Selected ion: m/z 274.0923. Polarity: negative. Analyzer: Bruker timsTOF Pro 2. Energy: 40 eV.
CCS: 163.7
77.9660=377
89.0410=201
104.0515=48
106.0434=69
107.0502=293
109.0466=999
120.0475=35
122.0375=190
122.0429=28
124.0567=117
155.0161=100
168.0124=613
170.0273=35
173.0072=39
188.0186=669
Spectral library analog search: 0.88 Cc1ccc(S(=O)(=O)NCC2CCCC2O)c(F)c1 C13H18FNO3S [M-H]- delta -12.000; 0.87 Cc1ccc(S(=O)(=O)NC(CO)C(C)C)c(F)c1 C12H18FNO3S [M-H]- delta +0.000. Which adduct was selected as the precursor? [M-H]-. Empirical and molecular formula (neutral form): C12H18FNO3S. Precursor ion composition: C12H17FNO3S-. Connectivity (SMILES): CCCC(O)CNS(=O)(=O)c1ccc(C)cc1F.
